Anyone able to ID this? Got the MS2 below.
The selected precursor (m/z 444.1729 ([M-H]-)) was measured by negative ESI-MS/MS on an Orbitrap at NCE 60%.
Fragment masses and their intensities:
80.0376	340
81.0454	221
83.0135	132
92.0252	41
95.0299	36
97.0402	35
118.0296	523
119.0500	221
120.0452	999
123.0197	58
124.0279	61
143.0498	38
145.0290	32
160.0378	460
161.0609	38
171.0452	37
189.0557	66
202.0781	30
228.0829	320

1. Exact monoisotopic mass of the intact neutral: 445.1802
2. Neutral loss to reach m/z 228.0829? C12H12N2O2
3. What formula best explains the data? C26H24FN3O3
4. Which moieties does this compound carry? carboxylic acid, tertiary amine, benzene ring, imidazole, aryl fluoride
5. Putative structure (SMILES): O=C(O)c1cnc(CN(Cc2ccc(F)cc2)Cc2ccc(OCc3ccccc3)cc2)[nH]1
